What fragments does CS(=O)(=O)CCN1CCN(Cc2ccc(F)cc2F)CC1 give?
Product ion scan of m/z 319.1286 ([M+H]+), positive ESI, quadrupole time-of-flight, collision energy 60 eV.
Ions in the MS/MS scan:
m/z (Th)	Relative	ion
83.0609	2	C4H7N2+
84.0689	3	C4H8N2+
101.0205	9
107.0298	7
127.0362	100	C7H5F2+
